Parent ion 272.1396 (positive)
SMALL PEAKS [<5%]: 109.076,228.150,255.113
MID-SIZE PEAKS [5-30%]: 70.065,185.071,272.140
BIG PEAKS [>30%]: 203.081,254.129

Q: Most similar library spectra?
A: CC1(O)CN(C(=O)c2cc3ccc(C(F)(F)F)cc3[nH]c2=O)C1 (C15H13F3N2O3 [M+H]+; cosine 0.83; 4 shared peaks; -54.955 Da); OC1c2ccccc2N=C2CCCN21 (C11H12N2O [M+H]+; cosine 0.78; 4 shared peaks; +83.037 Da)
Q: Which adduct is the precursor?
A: [M+H]+
Q: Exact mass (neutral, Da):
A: 271.1321
Q: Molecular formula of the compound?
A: C15H17N3O2
Q: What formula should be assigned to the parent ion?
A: C15H18N3O2+
Q: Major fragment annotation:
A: 255.113 C15H15N2O2+, 254.129 C15H16N3O+, 185.071 C11H9N2O+, 70.065 C4H8N+
Q: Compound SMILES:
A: Cc1ccc(-c2cc(C(=O)NC3(CO)CC3)[nH]n2)cc1
Q: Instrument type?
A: Orbitrap ID-X
Q: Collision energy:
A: 15% (normalized)
